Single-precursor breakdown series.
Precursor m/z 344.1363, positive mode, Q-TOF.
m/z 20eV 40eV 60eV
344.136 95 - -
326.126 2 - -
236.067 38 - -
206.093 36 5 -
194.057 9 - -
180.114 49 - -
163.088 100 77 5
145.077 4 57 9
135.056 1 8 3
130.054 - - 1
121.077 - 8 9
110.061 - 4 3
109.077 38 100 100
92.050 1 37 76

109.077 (C6H9N2+) becomes the base peak at high energy, while 163.088 (C9H11N2O+) holds that role at low energy.
PRECURSOR_TYPE: [M+H]+. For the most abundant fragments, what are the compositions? 236.067 C10H10N3O4+, 206.093 C10H12N3O2+, 180.114 C9H14N3O+, 163.088 C9H11N2O+, 145.077 C9H9N2+, 109.077 C6H9N2+, 92.050 C6H6N+. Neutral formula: C16H17N5O4. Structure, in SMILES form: Cc1cccc(NC(=O)CCNC(=O)Nc2cccc([N+](=O)[O-])c2)n1.
